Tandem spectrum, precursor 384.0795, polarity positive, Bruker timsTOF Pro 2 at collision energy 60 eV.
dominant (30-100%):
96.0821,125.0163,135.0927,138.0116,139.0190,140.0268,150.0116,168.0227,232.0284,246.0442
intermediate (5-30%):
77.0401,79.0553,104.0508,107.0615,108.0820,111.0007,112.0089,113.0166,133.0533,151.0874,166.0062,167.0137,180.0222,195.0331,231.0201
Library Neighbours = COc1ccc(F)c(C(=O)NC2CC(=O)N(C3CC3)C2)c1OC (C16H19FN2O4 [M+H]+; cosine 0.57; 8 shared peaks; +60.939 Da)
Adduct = [M+H]+
Formula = C16H18ClN3O4S
Diagnostic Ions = 77.0401 = phenyl
Name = 4-chloro-2-{N-methyl-5-methyl-5H,6H,7H,8H-imidazo[1,2-a]pyridine-2-sulfonamido}benzoic acid
Smiles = c12nc(S(=O)(=O)N(C)c3cc(Cl)ccc3C(=O)O)cn1C(C)CCC2
